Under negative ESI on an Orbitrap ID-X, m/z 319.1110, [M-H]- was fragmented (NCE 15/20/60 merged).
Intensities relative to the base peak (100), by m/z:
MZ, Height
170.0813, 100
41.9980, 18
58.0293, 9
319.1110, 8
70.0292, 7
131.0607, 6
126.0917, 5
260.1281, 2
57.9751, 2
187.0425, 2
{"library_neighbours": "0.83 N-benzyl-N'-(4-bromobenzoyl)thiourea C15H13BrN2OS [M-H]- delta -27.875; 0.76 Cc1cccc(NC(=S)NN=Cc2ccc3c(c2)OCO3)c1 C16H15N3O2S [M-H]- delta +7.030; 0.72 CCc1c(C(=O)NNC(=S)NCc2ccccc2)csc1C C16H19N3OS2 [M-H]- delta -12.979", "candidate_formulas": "C9H14F6N6 (-0.4 ppm), C16H20N2O3S (-3.7 ppm), C12H16N8OS (+4.7 ppm); 28 CHNOPSFCl formulas within 5 ppm", "formula": "C16H20N2O3S", "precursor_ion": "C16H19N2O3S-", "fragments": "170.0813 C8H12NO3-, 126.0917 C7H12NO-, 70.0292 C3H4NO-, 58.0293 C2H4NO-, 41.9980 CNO-", "smiles": "Cc1cccc(NC(=S)NC(=O)CC2CC(C)(C)OC2=O)c1", "name": "N-[(5,5-dimethyl-2-oxotetrahydrofuran-3-yl)acetyl]-N'-(3-methylphenyl)thiourea"}
